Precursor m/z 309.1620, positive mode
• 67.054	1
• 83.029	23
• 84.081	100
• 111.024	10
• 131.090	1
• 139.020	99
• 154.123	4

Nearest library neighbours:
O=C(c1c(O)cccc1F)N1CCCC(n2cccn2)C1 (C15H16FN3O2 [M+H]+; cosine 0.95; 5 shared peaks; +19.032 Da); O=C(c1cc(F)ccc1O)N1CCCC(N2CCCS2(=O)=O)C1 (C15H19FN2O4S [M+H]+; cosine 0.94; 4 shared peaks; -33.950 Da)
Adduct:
[M+H]+
Mass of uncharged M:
308.1536
What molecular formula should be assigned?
C16H21FN2O3
Diagnostic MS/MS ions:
84.081 = tetrahydropyridinium (piperidine type)
Record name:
N-[1-(2-fluoro-6-hydroxybenzoyl)piperidin-3-yl]-2-methylpropanamide
Any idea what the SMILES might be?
CC(C)C(=O)NC1CCCN(C(=O)c2c(O)cccc2F)C1
Instrument:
Bruker timsTOF Pro 2
Energy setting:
60 eV
CCS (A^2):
167.7
